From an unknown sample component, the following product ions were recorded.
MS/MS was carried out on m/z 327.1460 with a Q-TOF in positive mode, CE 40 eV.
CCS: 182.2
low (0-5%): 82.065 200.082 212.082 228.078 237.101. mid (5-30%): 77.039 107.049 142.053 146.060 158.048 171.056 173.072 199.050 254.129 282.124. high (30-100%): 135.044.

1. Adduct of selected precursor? [M+H]+
2. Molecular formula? C17H18N4O3
3. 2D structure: COc1ccc(-c2nc(C#N)c(N3CCC(C(N)=O)CC3)o2)cc1
